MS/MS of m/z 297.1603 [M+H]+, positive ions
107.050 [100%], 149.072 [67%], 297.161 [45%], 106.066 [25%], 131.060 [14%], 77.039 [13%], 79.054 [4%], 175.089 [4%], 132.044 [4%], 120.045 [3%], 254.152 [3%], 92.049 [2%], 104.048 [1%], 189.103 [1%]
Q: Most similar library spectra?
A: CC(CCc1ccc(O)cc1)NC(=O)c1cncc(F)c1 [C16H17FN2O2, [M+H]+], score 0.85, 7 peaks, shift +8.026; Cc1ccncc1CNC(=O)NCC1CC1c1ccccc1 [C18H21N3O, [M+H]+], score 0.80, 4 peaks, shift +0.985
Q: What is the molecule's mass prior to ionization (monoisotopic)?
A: 296.1525
Q: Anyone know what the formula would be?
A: C18H20N2O2
Q: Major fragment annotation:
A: 175.089 C10H11N2O+, 149.072 C8H9N2O+, 132.044 C8H6NO+, 131.060 C8H7N2+, 107.050 C7H7O+, 106.066 C7H8N+, 79.054 C6H7+, 77.039 C6H5+
Q: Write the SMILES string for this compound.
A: CC(CCc1ccc(O)cc1)Nc1ccc2c(c1)C(=O)NC2
Q: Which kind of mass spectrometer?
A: Bruker timsTOF Pro 2
Q: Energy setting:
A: stepped 20/40/60 eV
Q: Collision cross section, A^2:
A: 165.8
